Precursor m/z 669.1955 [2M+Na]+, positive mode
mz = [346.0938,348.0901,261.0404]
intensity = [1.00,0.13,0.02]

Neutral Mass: 323.1037
Formula: C15H18ClN3O3
Instrument: Bruker timsTOF Pro 2
Collision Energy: 60 eV
Ccs: 235.0
